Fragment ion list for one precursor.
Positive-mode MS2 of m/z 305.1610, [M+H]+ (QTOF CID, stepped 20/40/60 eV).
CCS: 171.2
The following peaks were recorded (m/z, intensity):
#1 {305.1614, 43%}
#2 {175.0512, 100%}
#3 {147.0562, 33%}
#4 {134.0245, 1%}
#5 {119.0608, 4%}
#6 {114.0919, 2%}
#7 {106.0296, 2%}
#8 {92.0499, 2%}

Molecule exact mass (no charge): 304.1535. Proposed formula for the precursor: C15H21N4O3+. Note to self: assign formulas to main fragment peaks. 175.0512 C9H7N2O2+; 147.0562 C8H7N2O+; 119.0608 C7H7N2+. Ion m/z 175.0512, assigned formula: C9H7N2O2+. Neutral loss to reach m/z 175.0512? C6H14N2O. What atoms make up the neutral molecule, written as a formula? C15H20N4O3. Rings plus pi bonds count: 8. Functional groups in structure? amide, tertiary amine, morpholine, furan, pyrazole. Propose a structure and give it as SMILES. n1(C)cc(C(=O)NCC2CN(C)CCO2)c(-c2ccoc2)n1.
